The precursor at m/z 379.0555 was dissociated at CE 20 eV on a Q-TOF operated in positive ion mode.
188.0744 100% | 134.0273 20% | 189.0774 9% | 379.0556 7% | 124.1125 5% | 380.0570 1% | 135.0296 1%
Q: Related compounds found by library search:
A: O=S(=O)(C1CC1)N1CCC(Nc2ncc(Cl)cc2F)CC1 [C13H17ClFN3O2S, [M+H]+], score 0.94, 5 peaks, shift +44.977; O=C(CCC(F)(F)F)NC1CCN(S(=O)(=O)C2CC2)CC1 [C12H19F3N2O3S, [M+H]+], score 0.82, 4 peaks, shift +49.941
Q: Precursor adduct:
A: [M+H]+
Q: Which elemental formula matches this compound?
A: C14H19ClN2O4S2
Q: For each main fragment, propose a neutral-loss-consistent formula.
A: 188.0744 C8H14NO2S+; 134.0273 C4H8NO2S+
Q: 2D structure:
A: O=S(=O)(NC1CCCN(S(=O)(=O)C2CC2)C1)c1ccccc1Cl
